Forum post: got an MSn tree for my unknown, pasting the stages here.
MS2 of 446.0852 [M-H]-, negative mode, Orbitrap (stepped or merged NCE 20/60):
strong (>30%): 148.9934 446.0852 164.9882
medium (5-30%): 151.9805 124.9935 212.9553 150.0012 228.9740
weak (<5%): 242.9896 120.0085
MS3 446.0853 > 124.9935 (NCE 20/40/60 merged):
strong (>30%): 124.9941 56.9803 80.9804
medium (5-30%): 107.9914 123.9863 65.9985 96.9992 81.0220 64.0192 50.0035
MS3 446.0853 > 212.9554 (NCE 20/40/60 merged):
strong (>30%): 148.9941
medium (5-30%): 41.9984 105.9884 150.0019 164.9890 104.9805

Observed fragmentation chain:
C20H20N3O5S2- -(C13H17N2O2)-> C7H3NO3S2-
What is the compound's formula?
C20H21N3O5S2
Elucidated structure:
COc1cccc(NC(=O)C2CCN(S(=O)(=O)c3ccc4[nH]c(=O)sc4c3)CC2)c1
